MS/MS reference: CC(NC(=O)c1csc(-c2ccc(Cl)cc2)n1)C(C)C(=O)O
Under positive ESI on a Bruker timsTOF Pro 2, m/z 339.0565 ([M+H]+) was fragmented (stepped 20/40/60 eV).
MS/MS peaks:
Mass:
83.051,150.012,193.983,221.978,265.021,321.047
INTENSITY:
14,13,27,100,72,22
assignment:
C5H7O+,-,C9H5ClNS+,C10H5ClNOS+,C12H10ClN2OS+,C15H14ClN2O2S+
Ion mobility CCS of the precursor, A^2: 180.1
